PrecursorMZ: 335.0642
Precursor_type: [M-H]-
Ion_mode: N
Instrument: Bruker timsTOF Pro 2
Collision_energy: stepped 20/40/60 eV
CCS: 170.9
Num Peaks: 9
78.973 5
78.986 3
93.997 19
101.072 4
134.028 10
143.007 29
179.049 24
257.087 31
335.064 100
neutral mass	336.0711
formula	C13H18ClFN2O3S
fragments	257.087 C12H15ClFN2O-; 179.049 C5H11N2O3S-; 143.007 C7H5ClF-
rdbe	5
smiles	CC(C)(NS(C)(=O)=O)C(=O)NCCc1ccc(F)cc1Cl
